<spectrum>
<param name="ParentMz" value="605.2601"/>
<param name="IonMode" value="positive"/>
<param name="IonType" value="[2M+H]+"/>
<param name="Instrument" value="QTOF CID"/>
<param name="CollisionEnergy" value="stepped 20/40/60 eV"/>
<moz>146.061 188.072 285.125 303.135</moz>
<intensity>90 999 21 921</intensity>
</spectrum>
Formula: C16H18N2O4
Smiles: CC(=O)N1CCc2cc(C(=O)NC3CC(C(=O)O)C3)ccc21
